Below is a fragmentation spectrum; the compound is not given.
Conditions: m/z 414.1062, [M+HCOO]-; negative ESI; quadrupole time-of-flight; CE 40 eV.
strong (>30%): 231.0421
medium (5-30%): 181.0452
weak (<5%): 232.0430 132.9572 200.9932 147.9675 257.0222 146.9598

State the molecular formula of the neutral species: C12H18F3N5O3S. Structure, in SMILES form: O=S(=O)(N1CCC(NC(=O)Nc2cnn(CC)c2)CC1)C(F)(F)F.
